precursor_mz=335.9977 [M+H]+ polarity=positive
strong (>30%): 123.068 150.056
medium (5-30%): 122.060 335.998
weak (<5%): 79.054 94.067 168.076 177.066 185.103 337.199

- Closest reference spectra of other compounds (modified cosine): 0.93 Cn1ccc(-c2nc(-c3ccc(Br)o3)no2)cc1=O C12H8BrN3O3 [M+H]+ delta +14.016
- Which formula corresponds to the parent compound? C13H10BrN3O3
- Precursor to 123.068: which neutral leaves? C6H2BrN2O2
- Candidate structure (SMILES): CCc1cc(-c2nc(-c3ccc(Br)o3)no2)cc(=O)[nH]1
- Instrument: Bruker timsTOF Pro 2
- Which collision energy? 20 eV
- Collision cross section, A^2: 174.6
